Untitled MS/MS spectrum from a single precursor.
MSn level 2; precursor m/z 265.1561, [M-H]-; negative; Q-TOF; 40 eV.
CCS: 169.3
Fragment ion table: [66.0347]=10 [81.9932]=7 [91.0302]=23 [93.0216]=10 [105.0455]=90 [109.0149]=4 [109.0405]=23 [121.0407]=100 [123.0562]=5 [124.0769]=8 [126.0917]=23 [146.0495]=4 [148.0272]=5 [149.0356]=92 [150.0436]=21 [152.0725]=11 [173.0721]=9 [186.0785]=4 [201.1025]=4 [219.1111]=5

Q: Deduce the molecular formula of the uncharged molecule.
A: C14H22N2O3
Q: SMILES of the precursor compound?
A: CCOC1CC(O)(CNC(=O)c2ccc[nH]2)C1(C)C
Q: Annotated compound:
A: N-[(3-ethoxy-1-hydroxy-2,2-dimethylcyclobutyl)methyl]-1H-pyrrole-2-carboxamide
